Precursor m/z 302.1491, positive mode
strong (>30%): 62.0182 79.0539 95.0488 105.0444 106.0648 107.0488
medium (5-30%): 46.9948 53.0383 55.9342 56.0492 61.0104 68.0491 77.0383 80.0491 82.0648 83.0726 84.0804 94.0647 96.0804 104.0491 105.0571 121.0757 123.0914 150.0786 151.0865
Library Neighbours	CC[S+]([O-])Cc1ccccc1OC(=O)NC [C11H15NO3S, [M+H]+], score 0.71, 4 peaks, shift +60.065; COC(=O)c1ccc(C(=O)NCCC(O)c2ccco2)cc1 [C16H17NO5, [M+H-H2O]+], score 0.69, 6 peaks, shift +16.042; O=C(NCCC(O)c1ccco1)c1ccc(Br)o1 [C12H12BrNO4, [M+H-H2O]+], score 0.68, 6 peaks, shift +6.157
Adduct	[M+H]+
Candidate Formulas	C8H23N5O5S (-0.6 ppm), C10H20N7O2P (+0.7 ppm), C14H21F2N3S (-2.0 ppm), C16H19N3O3 (-2.7 ppm), C9H24FN5OS2 (+4.0 ppm); 14 CHNOPSFCl formulas within 5 ppm
Formula	C16H19N3O3
Fragments	107.0488 C7H7O+, 106.0648 C7H8N+, 105.0444 C6H5N2+, 95.0488 C6H7O+, 79.0539 C6H7+
Smiles	Nc1cc(C2CCN(C(=O)COc3ccccc3)CC2)no1
Name	1-[4-(5-AMINO-1,2-OXAZOL-3-YL)PIPERIDIN-1-YL]-2-PHENOXYETHAN-1-ONE
Instrument	Orbitrap ID-X
Collision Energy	NCE 60%
